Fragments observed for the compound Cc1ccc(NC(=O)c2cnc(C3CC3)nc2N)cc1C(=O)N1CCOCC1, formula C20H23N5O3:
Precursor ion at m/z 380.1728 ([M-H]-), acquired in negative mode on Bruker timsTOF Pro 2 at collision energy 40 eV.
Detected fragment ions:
134.073 : 79% C7H8N3-;
160.052 : 19% C8H6N3O-;
219.114 : 12% C12H15N2O2-;
224.120 : 19% C14H14N3-;
268.109 : 6%;
337.168 : 100% C19H21N4O2-;
362.162 : 16% C20H20N5O2-;
380.174 : 49% C20H22N5O3-
Collision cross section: 199.8
